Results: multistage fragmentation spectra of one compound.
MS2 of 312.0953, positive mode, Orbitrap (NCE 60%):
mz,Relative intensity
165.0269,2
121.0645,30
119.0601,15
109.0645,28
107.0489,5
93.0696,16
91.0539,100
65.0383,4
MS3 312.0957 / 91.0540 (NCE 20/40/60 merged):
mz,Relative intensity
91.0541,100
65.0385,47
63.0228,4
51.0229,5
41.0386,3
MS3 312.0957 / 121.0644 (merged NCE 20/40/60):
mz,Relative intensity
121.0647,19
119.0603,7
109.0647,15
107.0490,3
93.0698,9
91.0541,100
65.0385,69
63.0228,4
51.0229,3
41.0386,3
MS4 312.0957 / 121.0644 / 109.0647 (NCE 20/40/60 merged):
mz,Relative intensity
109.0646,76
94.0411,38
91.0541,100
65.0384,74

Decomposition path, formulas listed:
C14H13F3N3O2+, minus C7H6F3N3O2 gives C7H7+
C14H13F3N3O2+, minus C6H4F3N3O gives C8H9O+, minus C gives C7H9O+
Adduct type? [M+H]+
Empirical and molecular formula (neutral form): C14H12F3N3O2
Translate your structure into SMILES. COc1ccccc1CNC(=O)c1nccc(C(F)(F)F)n1
